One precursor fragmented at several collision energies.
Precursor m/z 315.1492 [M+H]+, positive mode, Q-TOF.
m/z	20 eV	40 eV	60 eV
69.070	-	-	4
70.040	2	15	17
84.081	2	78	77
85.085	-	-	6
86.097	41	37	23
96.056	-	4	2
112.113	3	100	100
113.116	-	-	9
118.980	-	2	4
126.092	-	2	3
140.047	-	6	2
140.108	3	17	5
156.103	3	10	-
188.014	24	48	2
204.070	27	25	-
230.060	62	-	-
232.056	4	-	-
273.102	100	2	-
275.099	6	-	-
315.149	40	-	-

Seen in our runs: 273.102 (C10H17N4O3S+) tops the low-energy scan, 112.113 (C7H14N+) tops the high-energy scan.
1. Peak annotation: 273.102 C10H17N4O3S+, 230.060 C8H12N3O3S+, 204.070 C8H14NO3S+, 140.108 C8H14NO+, 112.113 C7H14N+, 86.097 C5H12N+, 84.081 C5H10N+, 70.040 C2H4N3+
2. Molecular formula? C13H22N4O3S
3. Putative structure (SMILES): CC(C)n1cnnc1S(=O)(=O)C(C)C(=O)N1CCCCC1
